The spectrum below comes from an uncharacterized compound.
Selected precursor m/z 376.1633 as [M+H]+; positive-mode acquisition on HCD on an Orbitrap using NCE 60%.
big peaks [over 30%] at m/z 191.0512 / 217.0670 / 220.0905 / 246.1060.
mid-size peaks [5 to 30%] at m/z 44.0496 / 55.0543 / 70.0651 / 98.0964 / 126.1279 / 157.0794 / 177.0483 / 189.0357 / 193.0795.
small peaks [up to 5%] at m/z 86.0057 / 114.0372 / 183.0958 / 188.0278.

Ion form [M+H]+; neutral M computed as 376.1633 - 1.0073 = 375.1560.
The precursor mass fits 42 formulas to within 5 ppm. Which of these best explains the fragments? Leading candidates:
C18H25N5S2 +2.4 ppm, 99%
C16H27FN3O2PS +3.9 ppm, 99%
C10H21F4N9S -4.4 ppm, 94%
C19H25ClF3NO -4.4 ppm, 93%
Candidate C18H25N5S2 preferred (+2.4 ppm, RDBE 9); candidates such as C16H27FN3O2PS achieve the same coverage only with more heteroatom kinds.
Product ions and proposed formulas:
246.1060 C13H16N3S+, loss of C5H10N2S
220.0905 C11H14N3S+, loss of C7H12N2S
217.0670 C11H11N3S+, loss of C7H15N2S
191.0512 C9H9N3S+, loss of C9H17N2S
157.0794 C7H13N2S+, loss of C11H13N3S
Structure: CCCc1cc2c(N3CCN(C4=NCC(C)(C)S4)CC3)ncnc2s1 (C18H25N5S2).
Which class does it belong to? Piperazines
